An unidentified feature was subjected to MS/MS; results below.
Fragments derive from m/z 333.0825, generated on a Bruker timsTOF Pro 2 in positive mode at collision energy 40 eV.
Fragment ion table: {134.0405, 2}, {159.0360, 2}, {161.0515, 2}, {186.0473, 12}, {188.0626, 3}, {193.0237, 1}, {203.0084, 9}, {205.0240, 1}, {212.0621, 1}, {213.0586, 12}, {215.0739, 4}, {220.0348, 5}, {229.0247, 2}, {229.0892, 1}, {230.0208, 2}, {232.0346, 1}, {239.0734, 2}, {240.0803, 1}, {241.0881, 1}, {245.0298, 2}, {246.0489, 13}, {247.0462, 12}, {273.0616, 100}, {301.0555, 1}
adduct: [M+H]+
formula: C15H13FN4O2S
smiles: COC(=O)C(C)Sc1ncnc2c1cnn2-c1ccc(F)cc1
